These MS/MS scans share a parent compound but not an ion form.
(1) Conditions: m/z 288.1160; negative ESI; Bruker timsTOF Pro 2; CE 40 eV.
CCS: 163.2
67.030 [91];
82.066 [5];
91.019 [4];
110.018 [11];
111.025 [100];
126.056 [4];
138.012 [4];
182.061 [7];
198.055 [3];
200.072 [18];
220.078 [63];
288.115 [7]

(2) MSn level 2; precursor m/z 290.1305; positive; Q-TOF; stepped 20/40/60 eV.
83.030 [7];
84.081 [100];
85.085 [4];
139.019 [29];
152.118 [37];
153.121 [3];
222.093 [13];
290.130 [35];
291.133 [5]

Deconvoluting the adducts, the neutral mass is 289.1233 from 288.1160 as [M-H]-; 289.1232 from 290.1305 as [M+H]+.
{"formula": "C15H16FN3O2", "fragments": "from the [M+H]+ precursor, 222.093 C12H13FNO2+, 152.118 C8H14N3+, 139.019 C7H4FO2+, 84.081 C5H10N+, 83.030 C5H4F+", "name": "3-fluoro-2-[3-(1H-pyrazol-1-yl)piperidine-1-carbonyl]phenol", "smiles": "O=C(c1c(O)cccc1F)N1CCCC(n2cccn2)C1"}
